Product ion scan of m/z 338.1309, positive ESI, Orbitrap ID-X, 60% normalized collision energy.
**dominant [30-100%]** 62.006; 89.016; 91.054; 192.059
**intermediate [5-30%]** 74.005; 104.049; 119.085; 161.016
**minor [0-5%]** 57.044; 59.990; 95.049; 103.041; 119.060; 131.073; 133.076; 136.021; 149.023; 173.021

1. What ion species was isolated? [M+H]+
2. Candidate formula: C19H19N3OS
3. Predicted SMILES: CCC(C(=O)N(C)c1nnc(-c2ccccc2)s1)c1ccccc1
4. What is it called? N-methyl-2-phenyl-N-(5-phenyl-1,3,4-thiadiazol-2-yl)butanamide
